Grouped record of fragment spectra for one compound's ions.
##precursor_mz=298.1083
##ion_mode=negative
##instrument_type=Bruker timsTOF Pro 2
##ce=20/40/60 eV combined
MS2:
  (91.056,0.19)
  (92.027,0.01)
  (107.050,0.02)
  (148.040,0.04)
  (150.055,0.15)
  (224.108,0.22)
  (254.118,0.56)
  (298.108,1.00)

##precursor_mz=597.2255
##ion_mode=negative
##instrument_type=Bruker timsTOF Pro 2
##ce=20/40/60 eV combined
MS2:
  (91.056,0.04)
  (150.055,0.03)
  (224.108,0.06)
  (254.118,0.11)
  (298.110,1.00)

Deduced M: 299.1156 from 298.1083 as [M-H]-, 299.1164 from 597.2255 as [2M-H]-.
1. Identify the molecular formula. C17H17NO4
2. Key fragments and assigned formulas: from the [M-H]- precursor, 254.118 C16H16NO2-, 224.108 C15H14NO-, 150.055 C8H8NO2-, 148.040 C8H6NO2-, 91.056 C7H7-
3. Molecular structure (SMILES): COc1ccc(C(=O)NCCc2cccc(C(=O)O)c2)cc1
4. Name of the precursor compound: 3-{2-[(4-methoxyphenyl)formamido]ethyl}benzoic acid
